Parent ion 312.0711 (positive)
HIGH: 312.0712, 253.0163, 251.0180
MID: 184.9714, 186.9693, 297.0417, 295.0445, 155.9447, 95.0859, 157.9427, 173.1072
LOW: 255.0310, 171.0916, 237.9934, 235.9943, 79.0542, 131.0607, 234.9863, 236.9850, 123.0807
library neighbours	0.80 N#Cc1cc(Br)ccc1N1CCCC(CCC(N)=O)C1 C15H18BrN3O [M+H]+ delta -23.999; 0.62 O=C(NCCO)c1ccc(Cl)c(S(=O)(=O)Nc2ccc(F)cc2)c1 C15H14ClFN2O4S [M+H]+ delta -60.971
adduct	[M+H]+
neutral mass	311.0633
formula	C13H18BrN3O
neutral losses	H3N (ammonia) to 295.0445
smiles	C(N)(=O)CCC1CCCN(c2cncc(Br)c2)C1
name	3-[1-(5-bromopyridin-3-yl)piperidin-3-yl]propanamide
instrument	Bruker timsTOF Pro 2
collision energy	stepped 20/40/60 eV
ccs	162.6
